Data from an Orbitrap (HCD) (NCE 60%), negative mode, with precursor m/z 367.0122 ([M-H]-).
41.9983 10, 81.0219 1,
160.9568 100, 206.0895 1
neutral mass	368.0191
candidate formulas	C13H10Cl2N6O3 (+0.9 ppm), C14H5ClF4N6 (-1.5 ppm), C13H18Cl2N2O2S2 (+2.2 ppm), C19H10ClFN2OS (+2.3 ppm); 88 CHNOPSFCl formulas within 5 ppm
formula	C13H10Cl2N6O3
fragments	160.9568 C6H3Cl2O-, 41.9983 CNO-
diagnostic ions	41.9983 = cyanate
groups	amide, benzene ring, aryl chloride
smiles	c1(Cl)cccc(Cl)c1OCc1cc(C(=O)NCc2nn[nH]n2)no1
